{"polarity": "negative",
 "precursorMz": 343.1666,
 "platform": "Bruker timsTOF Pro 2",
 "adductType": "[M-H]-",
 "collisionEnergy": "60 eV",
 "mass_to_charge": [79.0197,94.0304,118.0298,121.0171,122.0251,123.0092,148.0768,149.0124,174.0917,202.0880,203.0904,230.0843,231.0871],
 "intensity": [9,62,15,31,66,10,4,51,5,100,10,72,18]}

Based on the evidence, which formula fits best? C19H24N2O4. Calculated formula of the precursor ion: C19H23N2O4-. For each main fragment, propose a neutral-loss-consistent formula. 230.0843 C13H12NO3-, 202.0880 C12H12NO2-, 174.0917 C11H12NO-, 148.0768 C9H10NO-, 118.0298 C7H4NO-, 94.0304 C5H4NO-, 79.0197 C5H3O-. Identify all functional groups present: amide; methoxy; benzene ring. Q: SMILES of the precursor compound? COc1ccc(NC(=O)C2C3CCCC32)cc1OCC(=O)NC1CC1.
